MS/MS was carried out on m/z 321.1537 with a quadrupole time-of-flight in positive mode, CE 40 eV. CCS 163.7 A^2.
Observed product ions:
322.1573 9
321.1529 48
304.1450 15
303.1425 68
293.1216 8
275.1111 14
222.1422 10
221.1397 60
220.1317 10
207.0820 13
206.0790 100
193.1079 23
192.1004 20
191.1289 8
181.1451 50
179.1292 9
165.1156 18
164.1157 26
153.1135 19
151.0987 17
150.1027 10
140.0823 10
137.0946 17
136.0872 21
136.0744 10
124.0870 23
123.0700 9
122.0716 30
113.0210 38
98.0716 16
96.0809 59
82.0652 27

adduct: [M+H]+
neutral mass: 320.1460
precursor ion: C13H20F3N4O2+
fragments: 303.1425 C13H18F3N4O+; 221.1397 C11H17N4O+; 206.0790 C9H11F3NO+; 181.1451 C9H17N4+; 122.0716 C6H8N3+; 113.0210 C3H4F3O+; 96.0809 C6H10N+; 82.0652 C5H8N+
neutral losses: H2O (water) to 303.1425
formula: C13H19F3N4O2
rdbe: 5
groups: amide, piperidine, trifluoromethyl
smiles: CCn1cnnc1C1CCN(C(=O)COCC(F)(F)F)CC1
